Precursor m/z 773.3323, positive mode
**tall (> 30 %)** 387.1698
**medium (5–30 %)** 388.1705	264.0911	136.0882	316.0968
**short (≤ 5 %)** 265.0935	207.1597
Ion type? [2M+H]+
Formula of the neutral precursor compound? C19H23ClN6O
Determine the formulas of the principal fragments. 387.1698 C19H24ClN6O+, 316.0968 C15H15ClN5O+
Structure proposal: c1ccc(-c2nnc(CN(CCC)Cc3nnc(C4CC4)n3C)o2)c(Cl)c1
Instrument: Bruker timsTOF Pro 2
Energy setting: 40 eV
CCS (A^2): 267.4
